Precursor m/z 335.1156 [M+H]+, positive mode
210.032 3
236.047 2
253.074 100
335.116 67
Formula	C13H17F3N4OS
Precursor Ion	C13H18F3N4OS+
Smiles	C=CCCC(=O)N1CCCN(c2nnc(C(F)(F)F)s2)CC1
Instrument	Bruker timsTOF Pro 2
Collision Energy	20 eV
Ccs	163.4
